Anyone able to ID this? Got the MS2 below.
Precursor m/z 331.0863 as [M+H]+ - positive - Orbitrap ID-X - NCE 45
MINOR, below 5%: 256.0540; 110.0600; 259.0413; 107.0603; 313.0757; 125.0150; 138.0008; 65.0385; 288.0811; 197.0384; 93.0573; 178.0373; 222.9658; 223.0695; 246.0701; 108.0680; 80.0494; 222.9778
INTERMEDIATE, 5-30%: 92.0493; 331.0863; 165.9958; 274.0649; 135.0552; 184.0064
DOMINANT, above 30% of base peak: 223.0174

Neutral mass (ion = [M+H]+): 331.0863 - 1.0073 = 330.0790 Da.
Filtering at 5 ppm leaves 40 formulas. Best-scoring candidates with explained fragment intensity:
C9H13F3N4O6 +0.9 ppm, 91%
C15H14N4O3S +1.1 ppm, 98%
C12H15FN4O4S -2.4 ppm, 88%
The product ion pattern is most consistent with C15H14N4O3S (mass error +1.1 ppm, RDBE 11).
With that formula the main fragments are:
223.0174 C9H7N2O3S+, loss of C6H8N2
165.9958 C7H4NO2S+, loss of C8H11N3O
135.0552 C7H7N2O+, loss of C8H8N2O2S
92.0493 C6H6N+, loss of C9H9N3O3S
Candidate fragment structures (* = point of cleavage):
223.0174 *C(=O)c1cc2c(=O)n(C)c(=O)n(C)c2s1
135.0552 *C(=O)NCc1cccnc1
92.0493 *Cc1cccnc1
The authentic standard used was 1,3-dimethyl-2,4-dioxo-N-(pyridin-3-ylmethyl)-1,2,3,4-tetrahydrothieno[2,3-d]pyrimidine-6-carboxamide, C15H14N4O3S, SMILES Cn1c(=O)c2cc(C(=O)NCc3cccnc3)sc2n(C)c1=O.
